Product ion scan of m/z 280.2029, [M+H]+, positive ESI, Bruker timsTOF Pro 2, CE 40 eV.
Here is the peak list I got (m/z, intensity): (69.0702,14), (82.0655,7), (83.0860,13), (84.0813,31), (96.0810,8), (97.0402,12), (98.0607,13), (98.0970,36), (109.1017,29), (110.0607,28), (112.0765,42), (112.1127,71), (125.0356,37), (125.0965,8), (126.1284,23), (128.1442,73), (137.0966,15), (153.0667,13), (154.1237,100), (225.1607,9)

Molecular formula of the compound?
C15H25N3O2
What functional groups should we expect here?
urea
Proposed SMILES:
CCc1cc(CNC(=O)N2CCCC(C)(C)CC2)on1
